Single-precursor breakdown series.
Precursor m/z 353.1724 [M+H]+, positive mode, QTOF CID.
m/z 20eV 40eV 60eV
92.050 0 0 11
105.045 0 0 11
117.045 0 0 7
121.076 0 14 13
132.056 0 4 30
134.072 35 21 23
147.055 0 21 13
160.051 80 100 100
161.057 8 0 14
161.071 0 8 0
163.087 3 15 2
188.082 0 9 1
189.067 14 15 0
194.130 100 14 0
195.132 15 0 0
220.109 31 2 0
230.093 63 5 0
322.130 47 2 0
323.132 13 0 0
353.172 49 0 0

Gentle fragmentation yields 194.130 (C10H16N3O+) as the main ion, while stronger fragmentation makes 160.051 (C8H6N3O+) the main ion.
Question: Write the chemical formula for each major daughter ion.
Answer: 322.130 C17H16N5O2+; 230.093 C12H12N3O2+; 220.109 C11H14N3O2+; 194.130 C10H16N3O+; 189.067 C10H9N2O2+; 163.087 C9H11N2O+; 160.051 C8H6N3O+; 147.055 C8H7N2O+
Question: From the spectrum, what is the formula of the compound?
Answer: C18H20N6O2
Question: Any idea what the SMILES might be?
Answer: CN1C(=O)CCC(C(=O)Nc2nc3ccccc3[nH]2)C1c1ccnn1C
